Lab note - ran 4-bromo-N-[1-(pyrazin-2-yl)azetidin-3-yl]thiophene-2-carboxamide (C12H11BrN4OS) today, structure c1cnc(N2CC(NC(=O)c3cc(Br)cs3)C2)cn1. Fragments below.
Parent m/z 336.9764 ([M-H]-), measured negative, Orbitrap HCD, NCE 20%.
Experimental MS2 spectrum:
intense:
119.0495	160.9057 [C4H2BrS-]
moderate:
41.9980 [CNO-]	172.9712	336.9754 [C12H10BrN4OS-]
faint:
175.0612 [C8H7N4O-]
